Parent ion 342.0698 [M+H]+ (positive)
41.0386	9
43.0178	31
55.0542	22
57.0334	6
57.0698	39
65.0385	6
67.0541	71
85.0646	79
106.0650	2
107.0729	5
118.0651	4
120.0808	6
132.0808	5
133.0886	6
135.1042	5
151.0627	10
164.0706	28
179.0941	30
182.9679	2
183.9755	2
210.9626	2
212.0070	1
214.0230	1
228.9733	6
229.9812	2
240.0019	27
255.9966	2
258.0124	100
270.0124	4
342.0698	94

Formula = C15H20BrNO3
Fragments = 258.0124 C10H13BrNO2+; 240.0019 C10H11BrNO+; 179.0941 C10H13NO2+; 85.0646 C5H9O+; 67.0541 C5H7+; 57.0698 C4H9+; 55.0542 C4H7+; 43.0178 C2H3O+
Diagnostic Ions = 57.0698 = butyl cation
Groups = carboxylic acid, aniline nitrogen, benzene ring, aryl bromide
Smiles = CCN(c1cc(Br)cc(C(=O)O)c1C)C1CCOCC1
Instrument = Orbitrap ID-X
Collision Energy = merged NCE 20/30/60
